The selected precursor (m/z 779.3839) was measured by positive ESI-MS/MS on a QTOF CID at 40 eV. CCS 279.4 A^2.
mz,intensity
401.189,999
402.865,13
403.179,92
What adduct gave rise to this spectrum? [2M+Na]+. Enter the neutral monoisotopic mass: 378.1977. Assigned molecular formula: C20H30N2O3S. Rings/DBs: 7.
